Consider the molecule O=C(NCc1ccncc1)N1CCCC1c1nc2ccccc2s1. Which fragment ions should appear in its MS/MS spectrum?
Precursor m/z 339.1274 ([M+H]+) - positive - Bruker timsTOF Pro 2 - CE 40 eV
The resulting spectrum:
strong (>30%): 188.053 [C11H10NS+] 136.022 [C7H6NS+] 135.056 [C7H7N2O+] 70.065 [C4H8N+]
medium (5-30%): 231.059 [C12H11N2OS+] 186.038 [C11H8NS+] 175.045 [C10H9NS+] 173.030 [C10H7NS+] 107.061 [C6H7N2+] 93.058 [C6H7N+]
weak (<5%): 233.056 190.052 174.037 [C10H8NS+] 149.030 [C8H7NS+] 108.068 [C6H8N2+]
CCS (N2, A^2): 180.3
